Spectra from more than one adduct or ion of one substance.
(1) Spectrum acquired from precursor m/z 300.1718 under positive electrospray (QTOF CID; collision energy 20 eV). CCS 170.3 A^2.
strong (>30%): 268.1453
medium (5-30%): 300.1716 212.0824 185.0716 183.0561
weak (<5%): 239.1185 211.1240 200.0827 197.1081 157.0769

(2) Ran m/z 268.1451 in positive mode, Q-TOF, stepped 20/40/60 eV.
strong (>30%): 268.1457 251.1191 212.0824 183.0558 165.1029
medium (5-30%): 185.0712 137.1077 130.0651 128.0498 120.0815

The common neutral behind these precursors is 299.1645 from 300.1718 as [M+H]+, 299.1640 from 268.1451 as [M+H-CH3OH]+.
{"formula": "C17H21N3O2", "fragments": "from the [M+H]+ precursor, 268.1453 C16H18N3O+, 239.1185 C15H15N2O+, 212.0824 C12H10N3O+, 185.0716 C11H9N2O+, 183.0561 C11H7N2O+", "smiles": "CCC1CCN1C(=O)c1cnn(-c2ccccc2)c1COC"}
